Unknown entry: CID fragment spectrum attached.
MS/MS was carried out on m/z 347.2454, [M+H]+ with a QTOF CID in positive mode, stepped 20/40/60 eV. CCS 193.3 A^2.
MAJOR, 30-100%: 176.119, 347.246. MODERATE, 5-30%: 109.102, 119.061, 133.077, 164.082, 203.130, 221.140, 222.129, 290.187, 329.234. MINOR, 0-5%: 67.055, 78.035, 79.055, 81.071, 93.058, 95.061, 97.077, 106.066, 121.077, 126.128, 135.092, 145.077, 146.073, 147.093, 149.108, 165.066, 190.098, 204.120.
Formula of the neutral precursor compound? C19H30N4O2. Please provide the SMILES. CN1CCN(c2cccc(C(=O)NC(CCO)C3CCCC3)n2)CC1.
